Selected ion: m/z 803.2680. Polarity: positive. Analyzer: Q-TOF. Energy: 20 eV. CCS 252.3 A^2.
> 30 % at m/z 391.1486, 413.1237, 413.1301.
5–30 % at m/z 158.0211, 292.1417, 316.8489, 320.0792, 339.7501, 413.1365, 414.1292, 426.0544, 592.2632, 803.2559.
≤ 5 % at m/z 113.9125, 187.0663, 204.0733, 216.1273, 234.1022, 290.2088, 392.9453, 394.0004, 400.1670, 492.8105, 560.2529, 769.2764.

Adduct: [2M+Na]+
Formula: C20H20F2N2O4
Rdbe: 11
Groups: urea; benzene ring
Smiles: CN(C(=O)NCc1cc2c(cc1OC(F)F)OCO2)C1CCc2ccccc21
Name: 1-{[6-(difluoromethoxy)-1,3-dioxaindan-5-yl]methyl}-3-(2,3-dihydro-1H-inden-1-yl)-3-methylurea
